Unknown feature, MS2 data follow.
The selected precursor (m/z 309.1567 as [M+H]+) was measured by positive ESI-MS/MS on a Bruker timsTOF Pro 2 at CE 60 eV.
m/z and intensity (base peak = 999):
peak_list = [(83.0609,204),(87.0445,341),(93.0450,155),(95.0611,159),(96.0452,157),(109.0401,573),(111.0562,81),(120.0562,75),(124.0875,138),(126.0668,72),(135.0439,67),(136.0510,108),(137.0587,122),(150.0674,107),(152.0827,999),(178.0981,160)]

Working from [M+H]+: M = 309.1567 - 1.0073 = 308.1494 Da.
Q: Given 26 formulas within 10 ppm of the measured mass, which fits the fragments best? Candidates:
C14H20N4O4 +3.1 ppm, 100%
C12H17FN8O -4.9 ppm, 90%
C14H20F4N2O -5.7 ppm, 84%
C14H21ClN6 -7.1 ppm, 84%
C9H18F2N8O2 -8.6 ppm, 87%
Highest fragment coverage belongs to C14H20N4O4, which deviates by +3.1 ppm and has RDBE 7.
The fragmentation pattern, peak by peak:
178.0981 C9H12N3O+, loss of C5H9NO3
152.0827 C7H10N3O+, loss of C7H11NO3
109.0401 C5H5N2O+, loss of C9H16N2O3
96.0452 C5H6NO+, loss of C9H15N3O3
95.0611 C5H7N2+, loss of C9H14N2O4
87.0445 C4H7O2+, loss of C10H14N4O2
83.0609 C4H7N2+, loss of C10H14N2O4
Observed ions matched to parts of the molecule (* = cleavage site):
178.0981 *CCN(CC*)c1nccc(OC)n1
109.0401 *c1nccc(OC)n1
87.0445 *C1COCCO1
83.0609 *N1CCN(*)CC1
The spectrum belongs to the C14H20N4O4 compound O1CCOCC1C(=O)N1CCN(c2nccc(OC)n2)CC1.
